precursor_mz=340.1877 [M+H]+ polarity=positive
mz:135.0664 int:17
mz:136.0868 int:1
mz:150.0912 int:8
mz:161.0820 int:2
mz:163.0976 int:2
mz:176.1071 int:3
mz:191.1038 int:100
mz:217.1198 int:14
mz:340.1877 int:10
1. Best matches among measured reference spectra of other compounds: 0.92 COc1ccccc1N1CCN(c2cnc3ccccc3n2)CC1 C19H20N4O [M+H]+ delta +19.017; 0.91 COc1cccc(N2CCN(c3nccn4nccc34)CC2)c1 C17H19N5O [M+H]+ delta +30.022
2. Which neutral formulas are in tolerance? C17H21N7O (-1.0 ppm), C16H31ClFNOS (+1.6 ppm), C16H25N3O5 (+3.0 ppm), C14H30FN3OS2 (-3.0 ppm); 16 CHNOPSFCl formulas within 5 ppm
3. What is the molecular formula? C17H21N7O
4. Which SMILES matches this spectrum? COc1ccccc1N1CCN(c2ncnc3c2nnn3CC)CC1
5. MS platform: Orbitrap ID-X
6. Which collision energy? 30% (normalized)
